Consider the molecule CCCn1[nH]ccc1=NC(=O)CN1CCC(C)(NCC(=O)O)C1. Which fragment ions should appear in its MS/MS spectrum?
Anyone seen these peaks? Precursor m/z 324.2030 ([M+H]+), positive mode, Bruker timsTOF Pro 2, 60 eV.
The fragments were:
> 30 %: [96.0810, 98.0968]
5–30 %: [200.0494, 106.0528, 150.0792, 133.0764, 80.0495, 131.0603, 96.0556, 107.0608, 110.0350, 78.0336]
